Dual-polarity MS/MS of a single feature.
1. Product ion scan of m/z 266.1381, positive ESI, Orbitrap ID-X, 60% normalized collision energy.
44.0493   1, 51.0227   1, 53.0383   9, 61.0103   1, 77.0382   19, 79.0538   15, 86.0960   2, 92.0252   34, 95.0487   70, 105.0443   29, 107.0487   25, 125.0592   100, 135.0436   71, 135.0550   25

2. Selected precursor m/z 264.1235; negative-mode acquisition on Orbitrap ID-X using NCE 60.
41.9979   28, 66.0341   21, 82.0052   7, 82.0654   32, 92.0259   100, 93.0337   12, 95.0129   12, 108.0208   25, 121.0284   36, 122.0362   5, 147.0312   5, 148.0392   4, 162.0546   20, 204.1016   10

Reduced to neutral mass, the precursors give 265.1308 from 266.1381 as [M+H]+, 265.1308 from 264.1235 as [M-H]-.
1. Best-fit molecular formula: C14H19NO4
2. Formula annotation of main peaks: from the [M+H]+ precursor, 135.0436 C8H7O2+, 125.0592 C7H9O2+, 107.0487 C7H7O+, 95.0487 C6H7O+, 92.0252 C6H4O+
3. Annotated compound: N-(3-methoxybenzoyl)leucine
4. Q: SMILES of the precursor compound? COc1cccc(C(=O)NC(CC(C)C)C(=O)O)c1
